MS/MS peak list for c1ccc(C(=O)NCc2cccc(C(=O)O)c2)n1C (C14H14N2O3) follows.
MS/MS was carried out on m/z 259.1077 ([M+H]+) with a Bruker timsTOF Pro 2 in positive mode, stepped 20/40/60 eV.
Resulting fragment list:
259.1087,0.05 / 241.0977,0.61 / 135.0447,1.00 / 108.0456,0.50 / 107.0499,0.13 / 91.0553,0.05 / 89.0393,0.09 / 82.0663,0.51 / 80.0504,0.06 / 79.0552,0.07 / 77.0398,0.23
